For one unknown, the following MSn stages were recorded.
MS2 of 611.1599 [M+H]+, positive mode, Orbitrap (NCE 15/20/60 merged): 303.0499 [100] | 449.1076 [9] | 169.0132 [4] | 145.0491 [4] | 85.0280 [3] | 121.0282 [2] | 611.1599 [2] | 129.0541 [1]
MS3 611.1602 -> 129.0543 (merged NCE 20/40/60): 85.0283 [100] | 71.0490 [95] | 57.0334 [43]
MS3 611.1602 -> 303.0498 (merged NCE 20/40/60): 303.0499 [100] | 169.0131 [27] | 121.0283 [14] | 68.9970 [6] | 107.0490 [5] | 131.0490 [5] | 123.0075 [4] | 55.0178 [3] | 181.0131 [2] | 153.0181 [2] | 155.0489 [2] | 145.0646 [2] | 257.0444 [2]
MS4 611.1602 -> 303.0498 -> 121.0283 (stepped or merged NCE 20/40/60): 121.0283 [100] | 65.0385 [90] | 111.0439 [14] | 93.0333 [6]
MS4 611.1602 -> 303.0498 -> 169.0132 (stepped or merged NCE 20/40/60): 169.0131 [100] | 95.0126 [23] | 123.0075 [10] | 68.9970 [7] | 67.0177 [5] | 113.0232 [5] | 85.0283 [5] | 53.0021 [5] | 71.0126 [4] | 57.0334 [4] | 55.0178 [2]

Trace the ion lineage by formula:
C27H31O16+ -(C21H22O13)-> C6H9O3+
C27H31O16+ -(C12H20O9)-> C15H11O7+ -(C8H6O5)-> C7H5O2+
C27H31O16+ -(C12H20O9)-> C15H11O7+ -(C8H6O2)-> C7H5O5+
1. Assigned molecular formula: C27H30O16
2. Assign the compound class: Phenylpropanoids and polyketides > Flavonoids
3. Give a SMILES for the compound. CC1OC(Oc2cc(O)c3c(=O)c(O)c(-c4ccc(O)cc4)oc3c2O)C(O)C(OC2OC(CO)C(O)C(O)C2O)C1O
4. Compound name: Rhodiosin
